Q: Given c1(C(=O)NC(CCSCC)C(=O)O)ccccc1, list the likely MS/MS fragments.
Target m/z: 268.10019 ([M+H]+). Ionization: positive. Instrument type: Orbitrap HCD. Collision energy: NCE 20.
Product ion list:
strong (>30%): 105.03346 [C7H5O+] 206.08125 [C11H12NO3+] 118.06850 [C5H12NS+]
medium (5-30%): 160.07570 [C10H10NO+] 222.09488 [C12H16NOS+] 56.04946 [C3H6N+] 75.02625 [C3H7S+]
weak (<5%): 162.09135 [C10H12NO+]
